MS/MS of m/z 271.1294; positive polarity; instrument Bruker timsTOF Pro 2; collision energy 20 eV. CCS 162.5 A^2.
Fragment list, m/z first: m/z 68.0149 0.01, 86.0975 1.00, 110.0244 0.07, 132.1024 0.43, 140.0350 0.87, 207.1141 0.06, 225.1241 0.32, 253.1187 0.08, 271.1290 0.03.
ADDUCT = [M+H]+
NEUTRAL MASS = 270.1216
FRAGMENTS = 140.0350 C6H6NO3+; 132.1024 C6H14NO2+; 86.0975 C5H12N+
FORMULA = C12H18N2O5
GROUPS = carboxylic acid; amide; alcohol
SMILES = CCCCC(NC(=O)c1c(CO)noc1C)C(=O)O
NAME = 2-{[3-(hydroxymethyl)-5-methyl-1,2-oxazol-4-yl]formamido}hexanoic acid
